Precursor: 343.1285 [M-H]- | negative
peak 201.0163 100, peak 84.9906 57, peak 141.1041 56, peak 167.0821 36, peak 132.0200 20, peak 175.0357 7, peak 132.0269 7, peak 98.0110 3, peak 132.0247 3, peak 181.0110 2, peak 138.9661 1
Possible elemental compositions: C11H17FN8O4 (+0.3 ppm), C16H19F3N2O3 (+2.9 ppm), C10H21FN4O8 (+4.2 ppm), C12H26Cl2N4O3 (-7.0 ppm), C16H25O6P (-9.0 ppm); 71 CHNOPSFCl formulas within 10 ppm
What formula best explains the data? C16H19F3N2O3
Assign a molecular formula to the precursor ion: C16H18F3N2O3-
What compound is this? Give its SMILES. NC(=O)CN(C(=O)Cc1ccc(OC(F)(F)F)cc1)C1CCCC1
Instrument: Bruker timsTOF Pro 2
Collision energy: 20/40/60 eV combined
Collision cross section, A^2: 180.8
